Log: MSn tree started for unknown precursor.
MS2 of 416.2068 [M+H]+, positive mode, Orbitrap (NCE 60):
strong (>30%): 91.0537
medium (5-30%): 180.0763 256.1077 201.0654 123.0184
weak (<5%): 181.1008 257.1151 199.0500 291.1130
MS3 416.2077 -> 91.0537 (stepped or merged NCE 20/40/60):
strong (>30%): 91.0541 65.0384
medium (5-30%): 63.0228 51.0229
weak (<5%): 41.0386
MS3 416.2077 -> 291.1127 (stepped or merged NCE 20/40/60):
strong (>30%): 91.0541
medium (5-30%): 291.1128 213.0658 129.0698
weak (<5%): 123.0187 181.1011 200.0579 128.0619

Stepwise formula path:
C24H26N5O2+ -(C17H19N5O2)-> C7H7+
C24H26N5O2+ -(C6H11N3)-> C18H15N2O2+
- What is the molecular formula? C24H25N5O2
- Top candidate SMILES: O=C(NCCCn1ccnc1)c1cn(Cc2ccccc2)nc1OCc1ccccc1
